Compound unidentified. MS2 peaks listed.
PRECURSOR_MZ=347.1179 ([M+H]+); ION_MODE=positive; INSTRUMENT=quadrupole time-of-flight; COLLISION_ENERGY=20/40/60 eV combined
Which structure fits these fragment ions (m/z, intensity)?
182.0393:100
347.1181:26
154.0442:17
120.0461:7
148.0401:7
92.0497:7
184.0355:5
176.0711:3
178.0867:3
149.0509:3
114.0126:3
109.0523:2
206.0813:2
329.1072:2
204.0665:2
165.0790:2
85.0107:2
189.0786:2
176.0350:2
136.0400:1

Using [M+H]+, the arithmetic 347.1179 - 1.0073 gives 346.1106 Da for M.
Accurate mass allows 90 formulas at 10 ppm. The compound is C16H18N4O3S (+1.9 ppm, 10 rings plus double bonds).
Peak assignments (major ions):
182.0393 C7H8N3OS+, loss of C9H11NO2
178.0867 C10H12NO2+, loss of C6H7N3OS
176.0711 C10H10NO2+, loss of C6H9N3OS
154.0442 C6H8N3S+, loss of C10H11NO3
148.0401 C8H6NO2+, loss of C8H13N3OS
92.0497 C6H6N+, loss of C10H13N3O3S
Portions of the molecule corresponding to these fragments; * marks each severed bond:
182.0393 *C(=O)CSc1nncn1CC=C
154.0442 *CSc1nncn1CC=C
So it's C=CCn1cnnc1SCC(=O)Nc1ccc2c(c1)OCCCO2, which fits C16H18N4O3S.
